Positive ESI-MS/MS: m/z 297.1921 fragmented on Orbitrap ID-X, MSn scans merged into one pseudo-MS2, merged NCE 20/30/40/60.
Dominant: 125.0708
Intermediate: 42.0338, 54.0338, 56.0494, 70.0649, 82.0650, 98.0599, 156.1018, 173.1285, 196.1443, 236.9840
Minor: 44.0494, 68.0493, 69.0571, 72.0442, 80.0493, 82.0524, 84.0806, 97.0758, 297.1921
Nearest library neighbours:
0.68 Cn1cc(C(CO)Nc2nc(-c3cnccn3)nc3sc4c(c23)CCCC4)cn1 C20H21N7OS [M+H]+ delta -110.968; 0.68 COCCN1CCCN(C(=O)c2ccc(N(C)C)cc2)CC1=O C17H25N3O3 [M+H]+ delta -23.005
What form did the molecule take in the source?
[M+H]+
Determine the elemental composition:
C14H24N4O3
Structural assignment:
CON1CCC(CC(=O)NC(C)c2nn(C)cc2O)CC1
